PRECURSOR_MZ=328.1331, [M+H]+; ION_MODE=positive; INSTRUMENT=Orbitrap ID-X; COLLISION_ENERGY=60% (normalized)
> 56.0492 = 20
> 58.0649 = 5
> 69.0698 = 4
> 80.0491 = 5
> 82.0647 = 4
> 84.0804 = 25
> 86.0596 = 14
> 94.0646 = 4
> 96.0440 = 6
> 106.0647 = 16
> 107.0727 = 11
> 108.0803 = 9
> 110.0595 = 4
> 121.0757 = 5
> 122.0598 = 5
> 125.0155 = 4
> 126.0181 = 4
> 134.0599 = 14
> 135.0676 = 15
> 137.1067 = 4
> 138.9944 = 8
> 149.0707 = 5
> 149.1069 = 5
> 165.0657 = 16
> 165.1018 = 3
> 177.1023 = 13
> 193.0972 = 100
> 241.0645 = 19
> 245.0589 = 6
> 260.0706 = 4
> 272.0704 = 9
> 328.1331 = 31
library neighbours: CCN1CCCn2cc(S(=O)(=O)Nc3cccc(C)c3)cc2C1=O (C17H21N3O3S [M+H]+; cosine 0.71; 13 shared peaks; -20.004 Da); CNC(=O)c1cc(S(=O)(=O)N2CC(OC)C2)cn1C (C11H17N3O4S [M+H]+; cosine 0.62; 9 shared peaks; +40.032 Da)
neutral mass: 327.1253
candidate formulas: C14H27ClFNS2 (+0.2 ppm), C14H21N3O4S (+1.7 ppm), C11H22FN3O5S (-1.8 ppm), C9H19ClF5N5 (+2.8 ppm), C16H23Cl2N3 (-3.3 ppm); 28 CHNOPSFCl formulas within 5 ppm
formula: C14H21N3O4S
fragments: 241.0645 C10H13N2O3S+; 177.1023 C10H13N2O+; 135.0676 C8H9NO+; 134.0599 C8H8NO+; 106.0647 C7H8N+; 86.0596 C4H8NO+; 84.0804 C5H10N+; 56.0492 C3H6N+
groups: lactam, sulfonamide, morpholine
name: 2-ETHYL-8-(MORPHOLINE-4-SULFONYL)-1H,2H,3H,4H,5H-PYRROLO[1,2-A][1,4]DIAZEPIN-1-ONE
smiles: CCN1CCCn2cc(S(=O)(=O)N3CCOCC3)cc2C1=O
